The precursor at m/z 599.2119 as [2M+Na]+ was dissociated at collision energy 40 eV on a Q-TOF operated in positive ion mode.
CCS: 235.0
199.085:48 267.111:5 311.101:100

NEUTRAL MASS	288.1110
FORMULA	C15H16N2O4
SMILES	c1ccc(NC(=O)C2(C(=O)O)CC2)cc1NC(=O)C1CC1
